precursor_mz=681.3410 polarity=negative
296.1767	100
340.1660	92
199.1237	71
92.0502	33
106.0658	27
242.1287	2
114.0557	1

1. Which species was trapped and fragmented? [2M-H]-
2. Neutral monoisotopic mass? 341.1739
3. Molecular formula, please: C19H23N3O3
4. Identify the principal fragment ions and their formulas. 340.1660 C19H22N3O3-; 296.1767 C18H22N3O-; 199.1237 C13H15N2-; 92.0502 C6H6N-
5. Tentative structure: Cc1ccc(-n2ncc(C(=O)N3CCC(C(=O)O)C3)c2C(C)C)cc1
6. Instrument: Bruker timsTOF Pro 2
7. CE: 60 eV
8. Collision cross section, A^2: 259.6
